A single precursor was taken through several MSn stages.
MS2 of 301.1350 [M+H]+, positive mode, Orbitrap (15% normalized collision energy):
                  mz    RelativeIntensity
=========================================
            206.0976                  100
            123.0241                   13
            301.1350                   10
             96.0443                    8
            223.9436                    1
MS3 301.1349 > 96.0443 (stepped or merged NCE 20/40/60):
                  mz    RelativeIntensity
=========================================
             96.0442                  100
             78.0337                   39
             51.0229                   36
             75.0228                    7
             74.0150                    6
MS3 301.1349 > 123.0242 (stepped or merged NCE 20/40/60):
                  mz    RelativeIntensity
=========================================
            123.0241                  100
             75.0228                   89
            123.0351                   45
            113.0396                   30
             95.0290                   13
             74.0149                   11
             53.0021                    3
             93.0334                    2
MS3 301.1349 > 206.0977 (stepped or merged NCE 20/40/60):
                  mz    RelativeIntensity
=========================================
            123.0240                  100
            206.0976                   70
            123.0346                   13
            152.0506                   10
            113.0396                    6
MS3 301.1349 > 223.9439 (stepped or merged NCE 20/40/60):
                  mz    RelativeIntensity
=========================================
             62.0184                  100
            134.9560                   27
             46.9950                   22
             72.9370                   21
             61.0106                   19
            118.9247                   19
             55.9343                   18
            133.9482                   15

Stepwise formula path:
C17H18FN2O2+ -(C12H12FNO)-> C5H6NO+
C17H18FN2O2+ -(C10H14N2O)-> C7H4FO+
C17H18FN2O2+ -(C5H5NO)-> C12H13FNO+
Suggest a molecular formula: C17H17FN2O2
Translate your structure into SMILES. c1cccc(F)c1C(=O)N1CCC(Oc2ccccn2)CC1
